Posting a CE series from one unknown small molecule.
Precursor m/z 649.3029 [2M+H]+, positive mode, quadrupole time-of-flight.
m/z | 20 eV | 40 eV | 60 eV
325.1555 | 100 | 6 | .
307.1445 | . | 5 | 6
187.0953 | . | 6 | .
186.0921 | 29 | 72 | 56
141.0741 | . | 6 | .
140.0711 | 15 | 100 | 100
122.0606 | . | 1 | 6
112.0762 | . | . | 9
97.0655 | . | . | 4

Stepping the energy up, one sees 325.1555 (C19H21N2O3+) lose its lead to 140.0711 (C7H10NO2+).
{"formula": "C19H20N2O3", "smiles": "C1(CCC(=O)Nc2cccc(Oc3ccccc3)c2)CCC(=O)N1"}
